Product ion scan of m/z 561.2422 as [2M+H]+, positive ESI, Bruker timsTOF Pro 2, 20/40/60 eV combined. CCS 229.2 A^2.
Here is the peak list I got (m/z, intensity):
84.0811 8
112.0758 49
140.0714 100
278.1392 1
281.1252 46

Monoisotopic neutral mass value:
280.1172
Which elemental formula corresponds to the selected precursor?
C24H33N8O8+
Dominant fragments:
140.0714 C7H10NO2+, 112.0758 C6H10NO+, 84.0811 C5H10N+
Formula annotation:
C12H16N4O4
Sum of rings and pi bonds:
7
Which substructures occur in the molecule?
carboxylic acid, amide, lactam, pyrazole
Give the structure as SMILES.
C1CCN(CC(=O)Nc2cnn(CC(=O)O)c2)C(=O)C1
